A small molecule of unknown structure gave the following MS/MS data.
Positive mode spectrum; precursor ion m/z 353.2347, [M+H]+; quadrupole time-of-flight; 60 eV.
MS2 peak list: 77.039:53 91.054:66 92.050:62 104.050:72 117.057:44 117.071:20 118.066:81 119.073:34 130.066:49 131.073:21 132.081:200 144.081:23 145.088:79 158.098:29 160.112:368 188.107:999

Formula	C21H28N4O
Smiles	C1CCCCN1c1ccc(C(=O)N2CCCC(c3cc(C)n[nH]3)C2)cc1
